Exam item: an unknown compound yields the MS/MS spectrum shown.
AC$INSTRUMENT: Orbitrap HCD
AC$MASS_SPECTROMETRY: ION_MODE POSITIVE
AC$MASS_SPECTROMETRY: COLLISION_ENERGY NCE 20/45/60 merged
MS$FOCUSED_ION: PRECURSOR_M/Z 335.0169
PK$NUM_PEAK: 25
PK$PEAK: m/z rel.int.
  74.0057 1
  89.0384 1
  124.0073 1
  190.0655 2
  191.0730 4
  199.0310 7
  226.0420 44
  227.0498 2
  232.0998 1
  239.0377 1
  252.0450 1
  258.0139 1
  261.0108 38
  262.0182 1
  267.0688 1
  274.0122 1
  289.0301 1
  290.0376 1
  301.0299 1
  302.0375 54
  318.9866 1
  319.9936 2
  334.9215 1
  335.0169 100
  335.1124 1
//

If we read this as [M+H]+, the neutral should be 335.0169 - 1.0073 = 334.0096 Da.
56 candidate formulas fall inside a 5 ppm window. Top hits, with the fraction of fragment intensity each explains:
C6H10Cl2F2N8S +0.6 ppm, 94%
C16H12Cl2N2S -0.6 ppm, 99%
C10H9F2N4O3PS -1.4 ppm, 97%
C11H9ClF2N4O2S -2.0 ppm, 97%
Tied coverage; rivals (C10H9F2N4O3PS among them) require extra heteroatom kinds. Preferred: C16H12Cl2N2S, -0.6 ppm, RDBE 11.
Assigned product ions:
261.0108 C14H9Cl2N+, loss of C2H4NS
226.0420 C14H9ClN+, loss of C2H4ClNS
191.0730 C14H9N+, loss of C2H4Cl2NS
Rough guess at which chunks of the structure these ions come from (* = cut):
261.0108 *CN=C(c1cc(Cl)ccc1*)c1ccccc1Cl
These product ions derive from CN1C(=S)CN=C(c2ccccc2Cl)c2cc(Cl)ccc21, molecular formula C16H12Cl2N2S.
